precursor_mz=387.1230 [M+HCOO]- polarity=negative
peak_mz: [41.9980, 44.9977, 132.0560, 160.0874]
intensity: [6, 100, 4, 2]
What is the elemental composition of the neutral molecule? C18H19ClN4O. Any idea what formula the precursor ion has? C19H20ClN4O3-. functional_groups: amide; benzene ring; pyridine; imidazole; aryl chloride. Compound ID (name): 2-(4-CHLOROPHENYL)-N-(2-{3-ETHYL-3H-IMIDAZO[4,5-B]PYRIDIN-2-YL}ETHYL)ACETAMIDE. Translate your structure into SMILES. CCn1c(CCNC(=O)Cc2ccc(Cl)cc2)nc2cccnc21. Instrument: Orbitrap ID-X. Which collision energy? NCE 60.
